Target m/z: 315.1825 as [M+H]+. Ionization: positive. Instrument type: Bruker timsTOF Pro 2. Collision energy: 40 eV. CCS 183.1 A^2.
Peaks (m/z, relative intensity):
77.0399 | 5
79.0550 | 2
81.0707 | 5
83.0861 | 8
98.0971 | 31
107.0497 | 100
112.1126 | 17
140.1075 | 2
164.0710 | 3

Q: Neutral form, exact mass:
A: 314.1743
Q: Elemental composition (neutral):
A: C17H22N4O2
Q: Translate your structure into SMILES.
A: O=C(Cn1ccnn1)N(Cc1ccc(O)cc1)C1CCCCC1
